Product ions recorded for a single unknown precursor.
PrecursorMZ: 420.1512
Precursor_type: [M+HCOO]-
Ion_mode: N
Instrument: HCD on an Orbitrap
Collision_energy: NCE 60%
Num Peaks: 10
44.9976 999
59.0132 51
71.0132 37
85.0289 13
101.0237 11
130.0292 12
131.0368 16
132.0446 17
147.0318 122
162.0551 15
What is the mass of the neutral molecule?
375.1529
Major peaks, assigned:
71.0132 C3H3O2-; 59.0132 C2H3O2-; 44.9976 CHO2-
Give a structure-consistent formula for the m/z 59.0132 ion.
C2H3O2-
Diagnostic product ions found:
59.0132 = acetate or sugar cross-ring ion
Elemental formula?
C16H25NO9
Which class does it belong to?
Organic oxygen compounds / Organooxygen compounds
Structural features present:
alcohol; methoxy; nitrile; glycoside
Structure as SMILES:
COC1CC(OC2OC(CO)C(O)C(O)C2O)C(=CC#N)C(O)C1OC
Which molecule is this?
Simmondsin
From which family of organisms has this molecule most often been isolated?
Simmondsiaceae
